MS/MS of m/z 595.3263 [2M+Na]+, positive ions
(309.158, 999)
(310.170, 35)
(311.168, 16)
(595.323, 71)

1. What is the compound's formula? C17H22N2O2
2. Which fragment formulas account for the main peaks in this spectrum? 309.158 C17H22N2NaO2+
3. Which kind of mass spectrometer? Bruker timsTOF Pro 2
4. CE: 20 eV
5. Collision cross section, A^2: 239.0
